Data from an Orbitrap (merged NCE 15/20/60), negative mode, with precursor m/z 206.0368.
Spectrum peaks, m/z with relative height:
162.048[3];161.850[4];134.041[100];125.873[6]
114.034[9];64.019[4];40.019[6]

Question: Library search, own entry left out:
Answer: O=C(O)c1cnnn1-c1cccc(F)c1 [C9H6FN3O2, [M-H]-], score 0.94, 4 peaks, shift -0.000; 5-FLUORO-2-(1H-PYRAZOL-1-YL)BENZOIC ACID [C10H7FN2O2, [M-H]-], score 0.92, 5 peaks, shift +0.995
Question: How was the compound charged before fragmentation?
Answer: [M-H]-
Question: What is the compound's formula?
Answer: C9H6FN3O2
Question: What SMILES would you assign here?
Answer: O=C(O)c1cn(-c2ccc(F)cc2)nn1
